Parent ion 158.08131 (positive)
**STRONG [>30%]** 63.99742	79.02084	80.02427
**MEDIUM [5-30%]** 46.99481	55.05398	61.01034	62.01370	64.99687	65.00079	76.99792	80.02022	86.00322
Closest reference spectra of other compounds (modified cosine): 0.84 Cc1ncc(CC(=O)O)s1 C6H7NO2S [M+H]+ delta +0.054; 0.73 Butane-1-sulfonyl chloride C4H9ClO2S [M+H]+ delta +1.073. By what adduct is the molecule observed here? [M+H]+. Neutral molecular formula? C7H11NO3. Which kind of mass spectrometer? Orbitrap ID-X. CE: NCE 60%.
